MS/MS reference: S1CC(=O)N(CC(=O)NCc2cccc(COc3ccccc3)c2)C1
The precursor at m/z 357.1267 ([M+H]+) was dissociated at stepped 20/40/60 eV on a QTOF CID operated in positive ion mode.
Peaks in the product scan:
88.0220 8 C3H6NS+
105.0702 21 C8H9+
116.0172 11 C4H6NOS+
149.0422 11
177.0376 10
178.0775 7 C14H10+
179.0859 15 C14H11+
181.0661 10 C13H9O+
182.0732 12 C13H10O+
188.0538 9
197.0969 100 C14H13O+
263.0864 10 C13H15N2O2S+
CCS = 179.7
